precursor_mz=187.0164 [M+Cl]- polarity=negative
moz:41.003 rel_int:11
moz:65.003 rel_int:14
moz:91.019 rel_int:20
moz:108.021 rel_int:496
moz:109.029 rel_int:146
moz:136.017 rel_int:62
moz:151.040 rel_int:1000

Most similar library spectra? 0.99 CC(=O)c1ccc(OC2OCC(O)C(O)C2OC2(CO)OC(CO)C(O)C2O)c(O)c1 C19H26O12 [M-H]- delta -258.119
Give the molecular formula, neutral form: C8H8O3
Key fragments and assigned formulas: 151.040 C8H7O3-; 136.017 C7H4O3-; 109.029 C6H5O2-; 108.021 C6H4O2-
Class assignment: Carbonyl compounds
Groups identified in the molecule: ketone; phenol; benzene ring
Resolved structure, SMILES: CC(=O)c1ccc(O)c(O)c1
Any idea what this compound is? 3',4'-Dihydroxyacetophenone
Instrument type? Orbitrap ID-X, MSn scans merged into one pseudo-MS2
Which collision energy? merged NCE 15/20/40/60
